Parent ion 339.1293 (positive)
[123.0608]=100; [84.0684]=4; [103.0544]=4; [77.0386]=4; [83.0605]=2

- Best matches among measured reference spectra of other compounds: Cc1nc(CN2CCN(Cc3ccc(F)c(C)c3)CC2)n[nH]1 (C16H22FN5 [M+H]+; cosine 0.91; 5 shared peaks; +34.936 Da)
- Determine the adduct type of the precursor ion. [M+H]+
- Which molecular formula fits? C15H19FN4O2S
- Peak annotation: 123.0608 C8H8F+, 103.0544 C8H7+, 84.0684 C4H8N2+
- What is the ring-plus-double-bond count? 8
- In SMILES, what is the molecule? Cc1cc(CN2CCN(S(=O)(=O)c3cc[nH]n3)CC2)ccc1F
- Instrument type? Bruker timsTOF Pro 2
- Collision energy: 40 eV
- Collision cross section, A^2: 176.1
